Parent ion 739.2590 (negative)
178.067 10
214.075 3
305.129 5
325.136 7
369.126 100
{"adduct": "[2M-H]-", "formula": "C20H19FN2O4", "fragments": "369.126 C20H18FN2O4-, 325.136 C19H18FN2O2-, 305.129 C19H17N2O2-, 178.067 C10H9FNO-", "rdbe": "12", "groups": "carboxylic acid; amide; lactam; benzene ring; aryl fluoride", "smiles": "C(=O)(O)C(Cc1ccccc1)NC(=O)c1cc(N2CCCC2=O)ccc1F", "instrument": "Bruker timsTOF Pro 2", "collision_energy": "40 eV", "ccs": "254.1"}
